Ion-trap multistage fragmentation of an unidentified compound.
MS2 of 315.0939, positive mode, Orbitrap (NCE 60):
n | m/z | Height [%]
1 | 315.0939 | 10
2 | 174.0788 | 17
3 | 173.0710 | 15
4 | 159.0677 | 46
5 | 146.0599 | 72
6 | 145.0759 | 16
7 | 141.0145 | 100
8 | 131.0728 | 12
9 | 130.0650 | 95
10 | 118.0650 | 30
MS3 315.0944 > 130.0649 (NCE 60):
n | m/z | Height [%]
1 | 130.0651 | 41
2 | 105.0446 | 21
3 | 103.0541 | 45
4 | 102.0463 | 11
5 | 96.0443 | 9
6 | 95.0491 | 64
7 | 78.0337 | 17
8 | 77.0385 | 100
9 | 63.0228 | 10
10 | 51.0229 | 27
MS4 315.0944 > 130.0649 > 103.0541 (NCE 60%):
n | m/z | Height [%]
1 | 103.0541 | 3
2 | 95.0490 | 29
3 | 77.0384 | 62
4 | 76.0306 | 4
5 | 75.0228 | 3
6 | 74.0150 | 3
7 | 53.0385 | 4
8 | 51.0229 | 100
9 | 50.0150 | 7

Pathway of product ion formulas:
C17H13F2N2O2+ -(C8H5F2NO2)-> C9H8N+ -(CHN)-> C8H7+
adduct	[M+H]+
formula	C17H12F2N2O2
smiles	O=C(NCc1ccnc(-c2ccco2)c1)c1c(F)cccc1F
